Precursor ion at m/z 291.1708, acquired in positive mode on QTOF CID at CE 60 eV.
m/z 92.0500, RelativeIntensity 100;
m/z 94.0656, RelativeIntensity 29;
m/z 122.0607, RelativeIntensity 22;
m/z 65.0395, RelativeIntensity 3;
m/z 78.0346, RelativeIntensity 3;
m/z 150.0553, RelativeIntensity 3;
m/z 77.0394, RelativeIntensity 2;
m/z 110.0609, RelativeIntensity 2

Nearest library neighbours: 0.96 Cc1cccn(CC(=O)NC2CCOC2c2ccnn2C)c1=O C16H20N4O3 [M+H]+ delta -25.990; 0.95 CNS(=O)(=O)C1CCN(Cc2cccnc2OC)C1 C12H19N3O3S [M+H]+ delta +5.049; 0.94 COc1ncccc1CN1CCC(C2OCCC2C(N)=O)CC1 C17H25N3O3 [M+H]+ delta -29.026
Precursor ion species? [M+H]+
Formulas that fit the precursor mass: C16H22N2O3 (+1.7 ppm), C13H23FN2O4 (-2.3 ppm), C14H27O4P (-4.0 ppm); 14 CHNOPSFCl formulas within 10 ppm
MolecularFormula: C16H22N2O3
Give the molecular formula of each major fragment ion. 122.0607 C7H8NO+, 94.0656 C6H8N+, 92.0500 C6H6N+
Propose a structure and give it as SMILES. Cc1cccn(CC(=O)N2CCC3(CCCOC3)C2)c1=O
What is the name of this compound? 3-methyl-1-(2-{7-oxa-2-azaspiro[4.5]decan-2-yl}-2-oxoethyl)-1,2-dihydropyridin-2-one
